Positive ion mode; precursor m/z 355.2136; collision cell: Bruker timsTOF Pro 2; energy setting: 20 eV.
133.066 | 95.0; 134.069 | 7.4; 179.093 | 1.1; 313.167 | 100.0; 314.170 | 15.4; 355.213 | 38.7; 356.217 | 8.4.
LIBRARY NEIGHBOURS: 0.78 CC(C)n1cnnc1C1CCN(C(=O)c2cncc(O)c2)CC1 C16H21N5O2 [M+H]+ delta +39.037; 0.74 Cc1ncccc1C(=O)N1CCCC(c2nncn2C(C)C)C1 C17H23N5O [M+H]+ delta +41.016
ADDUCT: [M+H]+
FORMULA: C20H26N4O2
NEUTRAL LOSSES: C3H6 (propene) to 313.167
SMILES: c1cnn(C(C)C)c1C(=O)N1CCN(C(=O)c2ccc(CC)cc2)CC1
